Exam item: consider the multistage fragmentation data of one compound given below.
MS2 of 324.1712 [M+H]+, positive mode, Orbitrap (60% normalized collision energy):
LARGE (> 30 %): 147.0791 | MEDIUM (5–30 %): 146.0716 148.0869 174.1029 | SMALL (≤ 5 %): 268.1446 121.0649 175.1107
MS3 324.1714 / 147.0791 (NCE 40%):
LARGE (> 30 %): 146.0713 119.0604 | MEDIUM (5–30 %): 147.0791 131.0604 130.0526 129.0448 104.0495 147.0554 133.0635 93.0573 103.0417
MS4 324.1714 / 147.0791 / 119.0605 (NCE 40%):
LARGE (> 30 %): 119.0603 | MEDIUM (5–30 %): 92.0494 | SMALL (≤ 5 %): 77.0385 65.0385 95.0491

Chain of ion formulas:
C19H22N3O2+, minus C11H13O2 gives C8H9N3+, minus CH2N gives C7H7N2+
1. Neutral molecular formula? C19H21N3O2
2. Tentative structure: CCC(=O)N=c1n(C)c2ccccc2n1CCOc1ccccc1
